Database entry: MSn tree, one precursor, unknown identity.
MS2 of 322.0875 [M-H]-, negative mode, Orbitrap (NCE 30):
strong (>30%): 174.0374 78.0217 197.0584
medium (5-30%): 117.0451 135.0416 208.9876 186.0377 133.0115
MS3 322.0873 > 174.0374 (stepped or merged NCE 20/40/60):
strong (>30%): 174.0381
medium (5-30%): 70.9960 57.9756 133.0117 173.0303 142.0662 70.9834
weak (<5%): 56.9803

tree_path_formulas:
C15H12N7S- -(C5H4N6)-> C10H8NS-
What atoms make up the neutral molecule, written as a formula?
C15H13N7S
Annotation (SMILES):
c1ccc(-c2csc(CCNc3ccc4nnnn4n3)n2)cc1
